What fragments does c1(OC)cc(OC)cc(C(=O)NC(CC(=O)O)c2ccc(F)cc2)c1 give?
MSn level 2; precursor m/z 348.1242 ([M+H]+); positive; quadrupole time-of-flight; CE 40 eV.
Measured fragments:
{"m_z": [182.0821,165.0556,139.0759,137.0603,125.0400,124.0527,122.0367,97.0448],
 "intensity": [0.17,1.00,0.64,0.72,0.77,0.25,0.34,0.20]}
Ion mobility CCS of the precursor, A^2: 183.6
